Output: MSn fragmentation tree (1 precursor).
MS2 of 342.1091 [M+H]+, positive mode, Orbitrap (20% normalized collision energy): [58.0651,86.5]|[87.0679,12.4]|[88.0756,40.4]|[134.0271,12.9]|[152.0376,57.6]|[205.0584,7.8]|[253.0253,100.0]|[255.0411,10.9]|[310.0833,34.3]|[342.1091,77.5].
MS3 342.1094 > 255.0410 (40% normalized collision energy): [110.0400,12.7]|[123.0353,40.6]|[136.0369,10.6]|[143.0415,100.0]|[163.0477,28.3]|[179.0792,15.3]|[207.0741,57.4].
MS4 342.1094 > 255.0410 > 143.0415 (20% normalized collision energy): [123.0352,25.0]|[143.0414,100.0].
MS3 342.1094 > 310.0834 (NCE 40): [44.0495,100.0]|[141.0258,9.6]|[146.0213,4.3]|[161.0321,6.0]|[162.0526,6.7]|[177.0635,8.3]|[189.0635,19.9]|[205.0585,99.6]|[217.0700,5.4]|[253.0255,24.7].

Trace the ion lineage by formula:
C12H19F3N3O3S+ -(C4H9NO)-> C8H10F3N2O2S+ -(C2H5FO2S)-> C6H5F2N2+
C12H19F3N3O3S+ -(CH4O)-> C11H15F3N3O2S+
Empirical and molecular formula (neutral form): C12H18F3N3O3S
2D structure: CCNc1ncc(S(=O)(=O)N(C)CCOC)cc1C(F)(F)F
